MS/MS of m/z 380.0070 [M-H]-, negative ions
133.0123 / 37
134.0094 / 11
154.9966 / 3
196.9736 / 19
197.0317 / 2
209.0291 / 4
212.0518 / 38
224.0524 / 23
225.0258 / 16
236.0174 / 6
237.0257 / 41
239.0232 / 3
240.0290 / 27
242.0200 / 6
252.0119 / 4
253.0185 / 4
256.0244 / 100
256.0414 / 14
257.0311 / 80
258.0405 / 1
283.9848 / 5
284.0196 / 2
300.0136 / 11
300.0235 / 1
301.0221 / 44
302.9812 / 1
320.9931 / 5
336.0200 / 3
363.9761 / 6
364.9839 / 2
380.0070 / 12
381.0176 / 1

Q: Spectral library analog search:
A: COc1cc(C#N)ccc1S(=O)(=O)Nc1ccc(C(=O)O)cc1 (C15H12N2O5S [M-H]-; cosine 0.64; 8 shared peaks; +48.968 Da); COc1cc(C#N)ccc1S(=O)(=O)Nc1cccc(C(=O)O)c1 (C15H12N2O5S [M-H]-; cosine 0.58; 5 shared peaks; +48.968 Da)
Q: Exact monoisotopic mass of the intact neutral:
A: 381.0141
Q: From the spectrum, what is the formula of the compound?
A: C16H12FNO5S2
Q: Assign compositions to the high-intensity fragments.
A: 363.9761 C15H7FNO5S2-; 336.0200 C15H11FNO3S2-; 283.9848 C14H6NO2S2-; 196.9736 C8H5O2S2-
Q: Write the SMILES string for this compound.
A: COc1cc(C(=O)O)c(F)cc1NS(=O)(=O)c1csc2ccccc12
Q: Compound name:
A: 4-(1-benzothiophene-3-sulfonamido)-2-fluoro-5-methoxybenzoic acid
Q: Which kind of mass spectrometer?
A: Bruker timsTOF Pro 2
Q: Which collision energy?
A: 40 eV
Q: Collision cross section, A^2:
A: 179.2
